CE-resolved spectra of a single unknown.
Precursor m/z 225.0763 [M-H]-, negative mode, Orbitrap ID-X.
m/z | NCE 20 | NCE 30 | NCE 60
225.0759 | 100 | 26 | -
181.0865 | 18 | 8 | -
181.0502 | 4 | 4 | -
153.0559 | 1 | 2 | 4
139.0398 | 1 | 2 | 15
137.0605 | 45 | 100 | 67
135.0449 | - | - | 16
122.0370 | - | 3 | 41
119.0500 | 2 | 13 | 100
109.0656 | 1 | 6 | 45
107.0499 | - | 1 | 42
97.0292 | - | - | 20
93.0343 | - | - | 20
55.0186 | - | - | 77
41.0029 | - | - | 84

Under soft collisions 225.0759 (C11H13O5-) leads; under hard collisions 119.0500 (C8H7O-) leads.
1. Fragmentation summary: 181.0865 C10H13O3-, 139.0398 C7H7O3-, 137.0605 C8H9O2-, 135.0449 C8H7O2-, 122.0370 C7H6O2-, 119.0500 C8H7O-, 109.0656 C7H9O-, 107.0499 C7H7O-
2. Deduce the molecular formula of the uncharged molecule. C11H14O5
3. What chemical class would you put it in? Pyrans / Pyranones and derivatives
4. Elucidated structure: O=c1oc2c(c(O)c1C)COC(C)C2(C)O
5. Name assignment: 4,8-Dihydroxy-3,7,8-trimethyl-5,7-dihydropyrano(4,3-b)pyran-2-one
